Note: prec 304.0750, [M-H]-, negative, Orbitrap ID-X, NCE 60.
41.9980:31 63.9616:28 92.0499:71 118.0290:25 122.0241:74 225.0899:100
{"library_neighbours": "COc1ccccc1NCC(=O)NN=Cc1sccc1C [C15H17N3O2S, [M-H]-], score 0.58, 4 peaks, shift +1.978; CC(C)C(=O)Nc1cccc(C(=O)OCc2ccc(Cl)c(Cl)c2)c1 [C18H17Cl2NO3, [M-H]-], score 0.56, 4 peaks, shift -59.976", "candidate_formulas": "C13H17ClFNO4 (-2.4 ppm), C8H20ClN3O5S (+3.5 ppm), C14H15N3O3S (-3.7 ppm), C12H9F2N7O (-4.5 ppm); 25 CHNOPSFCl formulas within 5 ppm", "formula": "C14H15N3O3S", "fragments": "225.0899 C13H11N3O-; 118.0290 C7H4NO-; 92.0499 C6H6N-; 63.9616 O2S-; 41.9980 CNO-", "smiles": "c1(C)cc(C)nc(C(=O)Nc2ccc(S(C)(=O)=O)cc2)n1"}
